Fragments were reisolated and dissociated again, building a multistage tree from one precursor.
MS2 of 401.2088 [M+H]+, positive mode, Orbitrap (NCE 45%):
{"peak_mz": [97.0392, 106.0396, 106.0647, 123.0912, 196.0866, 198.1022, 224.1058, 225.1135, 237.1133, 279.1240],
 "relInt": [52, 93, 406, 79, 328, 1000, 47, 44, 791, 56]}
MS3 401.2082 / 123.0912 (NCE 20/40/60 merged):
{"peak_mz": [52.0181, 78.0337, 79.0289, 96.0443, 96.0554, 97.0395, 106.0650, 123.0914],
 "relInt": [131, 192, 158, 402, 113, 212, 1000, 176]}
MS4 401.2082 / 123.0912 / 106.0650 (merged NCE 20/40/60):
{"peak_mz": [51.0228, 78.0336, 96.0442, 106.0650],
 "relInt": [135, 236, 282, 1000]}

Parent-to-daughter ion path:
C23H25N6O+, minus C16H14N4O gives C7H11N2+, minus H3N gives C7H8N+
- Chemical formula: C23H24N6O
- Proposed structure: Cc1ccc(-c2nc3cnccn3c2NCCC(=O)NC(C)c2ccccn2)cc1
